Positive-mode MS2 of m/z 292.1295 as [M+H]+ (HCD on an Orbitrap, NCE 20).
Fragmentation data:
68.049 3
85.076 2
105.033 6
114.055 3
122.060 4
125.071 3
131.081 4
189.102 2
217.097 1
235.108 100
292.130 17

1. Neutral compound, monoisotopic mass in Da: 291.1219
2. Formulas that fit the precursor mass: C14H23ClFNS (-0.5 ppm), C14H17N3O4 (+1.1 ppm), C11H18FN3O5 (-2.8 ppm), C8H18N7O3P (+4.6 ppm); 13 CHNOPSFCl formulas within 5 ppm
3. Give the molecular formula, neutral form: C14H17N3O4
4. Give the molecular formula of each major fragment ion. 235.108 C12H15N2O3+; 131.081 C5H11N2O2+; 105.033 C7H5O+
5. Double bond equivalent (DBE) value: 8
6. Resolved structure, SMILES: NCC(=O)N1CC(NC(=O)c2ccccc2)CC1C(=O)O
7. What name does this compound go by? Danegaptide
